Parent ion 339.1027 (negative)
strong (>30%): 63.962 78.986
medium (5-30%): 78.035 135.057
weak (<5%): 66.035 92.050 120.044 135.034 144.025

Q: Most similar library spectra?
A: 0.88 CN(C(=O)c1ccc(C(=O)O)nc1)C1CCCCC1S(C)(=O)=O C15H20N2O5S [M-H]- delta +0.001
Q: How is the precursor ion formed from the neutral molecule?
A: [M-H]-
Q: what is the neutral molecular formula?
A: C15H20N2O5S
Q: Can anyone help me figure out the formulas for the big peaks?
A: 135.057 C7H7N2O-, 120.044 C7H6NO-, 78.986 CH3O2S-, 78.035 C5H4N-, 63.962 O2S-
Q: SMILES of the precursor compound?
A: CN(C(=O)c1cccc(C(=O)O)n1)C1CCCCC1S(C)(=O)=O
Q: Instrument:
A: Bruker timsTOF Pro 2
Q: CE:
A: 60 eV
Q: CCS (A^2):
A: 249.8
